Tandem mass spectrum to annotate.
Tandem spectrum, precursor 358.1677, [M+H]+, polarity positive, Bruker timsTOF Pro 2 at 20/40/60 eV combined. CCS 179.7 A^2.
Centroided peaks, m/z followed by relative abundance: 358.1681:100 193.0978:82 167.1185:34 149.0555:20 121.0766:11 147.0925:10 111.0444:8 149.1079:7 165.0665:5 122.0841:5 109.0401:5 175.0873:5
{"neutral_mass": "357.1601", "precursor_ion": "C18H21FN5O2+", "fragments": "193.0978 C10H13N2O2+; 121.0766 C7H9N2+; 111.0444 C6H7O2+", "formula": "C18H20FN5O2", "rdbe": "11", "groups": "amide; benzene ring; imidazole; aryl fluoride", "smiles": "c1cc(F)cc2nc(CNC(=O)C3CCCOC3c3nccn3C)[nH]c12"}
